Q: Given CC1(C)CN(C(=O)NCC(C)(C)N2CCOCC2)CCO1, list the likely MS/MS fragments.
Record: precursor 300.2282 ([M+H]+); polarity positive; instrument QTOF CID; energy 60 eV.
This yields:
116.1078   100 C6H14NO+ / 114.0924   10 C6H12NO+ / 98.0971   43 C6H12N+ / 96.0814   13 C6H10N+ / 88.0760   22 C4H10NO+ / 81.0702   10 C6H9+ / 79.0544   11 C6H7+ / 73.0652   23 C4H9O+ / 72.0809   20 C4H10N+ / 71.0731   10 C4H9N+ / 70.0653   17 C4H8N+ / 70.0293   51 C3H4NO+
